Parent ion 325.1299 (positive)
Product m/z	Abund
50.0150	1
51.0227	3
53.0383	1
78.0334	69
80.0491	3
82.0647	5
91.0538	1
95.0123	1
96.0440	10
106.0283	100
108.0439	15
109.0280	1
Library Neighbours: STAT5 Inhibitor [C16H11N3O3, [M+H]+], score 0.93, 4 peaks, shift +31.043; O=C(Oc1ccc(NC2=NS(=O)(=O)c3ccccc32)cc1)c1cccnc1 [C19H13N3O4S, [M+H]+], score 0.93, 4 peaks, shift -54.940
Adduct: [M+H]+
Neutral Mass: 324.1222
Candidate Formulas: C11H21ClF4N2O2 (-0.4 ppm), C14H25FO3S2 (-0.9 ppm), C17H16N4O3 (+1.2 ppm), C12H19F3N4OS (-1.7 ppm), C12H17ClN8O (+3.8 ppm); 23 CHNOPSFCl formulas within 5 ppm
Formula: C17H16N4O3
Precursor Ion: C17H17N4O3+
Groups: amide, pyridine, piperidine, furan
Smiles: O=C(c1cccnc1)N1CCC(c2nnc(-c3ccco3)o2)CC1
Instrument: Orbitrap ID-X
Collision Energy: NCE 60
